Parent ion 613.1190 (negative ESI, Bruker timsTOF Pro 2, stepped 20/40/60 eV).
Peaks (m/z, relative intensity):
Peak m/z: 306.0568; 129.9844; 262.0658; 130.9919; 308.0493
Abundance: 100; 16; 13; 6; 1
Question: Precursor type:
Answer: [2M-H]-
Question: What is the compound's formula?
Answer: C13H13N3O4S
Question: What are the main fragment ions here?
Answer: 262.0658 C12H12N3O2S-, 130.9919 C3H3N2O2S-
Question: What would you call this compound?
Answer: 2-[1-(1H-pyrazole-4-sulfonyl)-2,3-dihydro-1H-indol-3-yl]acetic acid
Question: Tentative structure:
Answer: c1cccc2c1N(S(=O)(=O)c1cn[nH]c1)CC2CC(=O)O
